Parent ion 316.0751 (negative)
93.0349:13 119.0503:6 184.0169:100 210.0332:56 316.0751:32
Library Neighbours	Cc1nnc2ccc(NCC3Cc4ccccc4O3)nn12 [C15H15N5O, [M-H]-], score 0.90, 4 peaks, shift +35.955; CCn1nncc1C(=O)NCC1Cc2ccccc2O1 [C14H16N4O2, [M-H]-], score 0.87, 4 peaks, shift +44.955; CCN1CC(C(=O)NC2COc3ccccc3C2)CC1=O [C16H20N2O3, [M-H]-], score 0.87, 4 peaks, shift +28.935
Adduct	[M-H]-
Candidate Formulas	C17H16ClNO3 (+1.6 ppm), C15H18ClF2NS (+2.3 ppm), C15H15N3O3S (-3.3 ppm), C10H21ClFN3OS2 (+7.9 ppm), C11H14F2N5O2P (-9.3 ppm); 61 CHNOPSFCl formulas within 10 ppm
Formula	C17H16ClNO3
Precursor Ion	C17H15ClNO3-
Fragments	210.0332 C10H9ClNO2-; 184.0169 C8H7ClNO2-; 119.0503 C8H7O-; 93.0349 C6H5O-
Smiles	O(C)c1cc(Cl)cc(C(=O)NCC2Cc3ccccc3O2)c1
Instrument	Bruker timsTOF Pro 2
Collision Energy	20 eV
Ccs	180.1
